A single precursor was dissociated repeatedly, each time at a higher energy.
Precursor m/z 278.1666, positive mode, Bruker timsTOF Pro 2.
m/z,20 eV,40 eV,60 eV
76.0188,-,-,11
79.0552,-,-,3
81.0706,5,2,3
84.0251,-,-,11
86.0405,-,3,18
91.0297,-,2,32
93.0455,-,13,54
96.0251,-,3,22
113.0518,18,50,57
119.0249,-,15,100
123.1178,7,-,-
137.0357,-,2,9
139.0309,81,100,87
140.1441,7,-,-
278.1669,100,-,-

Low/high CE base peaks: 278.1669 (C15H21FN3O+) / 119.0249 (C6H3N2O+).
ADDUCT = [M+H]+
FRAGMENTS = 139.0309 C6H4FN2O+; 119.0249 C6H3N2O+; 113.0518 C5H6FN2+; 96.0251 C5H3FN+
FORMULA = C15H20FN3O
SMILES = O=C(Nc1ccc(F)nc1)NC1CCCC(C2CC2)C1
